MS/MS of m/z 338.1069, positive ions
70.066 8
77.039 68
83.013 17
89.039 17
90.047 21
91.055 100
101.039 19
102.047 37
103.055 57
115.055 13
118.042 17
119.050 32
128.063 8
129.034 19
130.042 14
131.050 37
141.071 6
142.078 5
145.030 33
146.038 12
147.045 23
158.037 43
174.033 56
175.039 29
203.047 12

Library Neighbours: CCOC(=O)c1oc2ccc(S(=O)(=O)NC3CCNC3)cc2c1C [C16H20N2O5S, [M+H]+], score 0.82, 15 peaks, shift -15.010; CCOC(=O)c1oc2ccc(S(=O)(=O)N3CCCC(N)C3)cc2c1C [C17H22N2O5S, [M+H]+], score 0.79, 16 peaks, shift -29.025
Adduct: [M+H]+
Candidate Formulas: C16H19NO5S (+3.6 ppm), C13H21ClFN3O2S (-9.1 ppm), C20H11N5O (+9.7 ppm); 71 CHNOPSFCl formulas within 10 ppm
Formula: C16H19NO5S
Smiles: N(C1(C)CC1)S(=O)(=O)c1ccc2oc(C(=O)OCC)c(C)c2c1
Name: ethyl 3-methyl-5-[(1-methylcyclopropyl)sulfamoyl]-1-benzofuran-2-carboxylate
Instrument: Bruker timsTOF Pro 2
Collision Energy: 60 eV
Ccs: 183.4
